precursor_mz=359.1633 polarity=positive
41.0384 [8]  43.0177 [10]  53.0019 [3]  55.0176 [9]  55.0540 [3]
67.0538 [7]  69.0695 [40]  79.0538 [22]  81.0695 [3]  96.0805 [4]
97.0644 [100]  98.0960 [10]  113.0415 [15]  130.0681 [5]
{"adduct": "[M+H]+", "neutral_mass": "358.1562", "candidate_formulas": "C14H28F2N2O2S2 (0.0 ppm), C16H26N2O5S (-0.6 ppm), C14H28FO7P (+1.0 ppm), C16H32ClFOS2 (-1.9 ppm), C11H21F3N6O4 (-4.5 ppm); 36 CHNOPSFCl formulas within 5 ppm", "formula": "C16H26N2O5S", "fragments": "97.0644 C6H9O+; 79.0538 C6H7+; 69.0695 C5H9+", "class": "Carboxylic acids and derivatives / Amino acids, peptides, and analogues", "smiles": "CC1(C)CC1C(=O)NC(=CCCCCSCC(N)C(=O)O)C(=O)O", "name": "Cilastatin", "instrument": "Orbitrap ID-X", "collision_energy": "NCE 60"}
